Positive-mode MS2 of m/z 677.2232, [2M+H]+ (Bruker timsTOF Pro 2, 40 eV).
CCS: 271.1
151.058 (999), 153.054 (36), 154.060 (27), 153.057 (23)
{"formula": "C19H18N2O2S", "smiles": "CSCC(NC(=O)c1cc2ccccc2c(=O)[nH]1)c1ccccc1"}
